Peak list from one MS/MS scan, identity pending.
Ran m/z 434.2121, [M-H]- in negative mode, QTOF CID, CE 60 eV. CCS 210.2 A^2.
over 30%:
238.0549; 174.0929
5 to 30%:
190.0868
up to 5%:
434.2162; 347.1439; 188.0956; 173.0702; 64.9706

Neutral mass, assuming [M-H]-: 434.2121 + 1.0073 = 435.2194 Da.
10 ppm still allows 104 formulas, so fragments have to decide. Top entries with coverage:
C20H27F2N7O2 -0.1 ppm, 100%
C22H33N3O4S +0.5 ppm, 100%
C25H30ClN5 +0.9 ppm, 100%
C23H29N7S -2.6 ppm, 100%
The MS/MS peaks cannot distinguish C22H33N3O4S from C25H30ClN5. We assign C22H33N3O4S (+0.5 ppm error, RDBE 8).
Fragment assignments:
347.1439 C18H23N2O3S-, loss of morpholine (C4H9NO)
238.0549 C11H12NO3S-, loss of C11H20N2O
174.0929 C11H12NO-, loss of C11H20N2O3S
Record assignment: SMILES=CC(=O)N1CCCc2cc(S(=O)(=O)NCC3(N4CCOCC4)CCCCC3)ccc21; formula=C22H33N3O4S
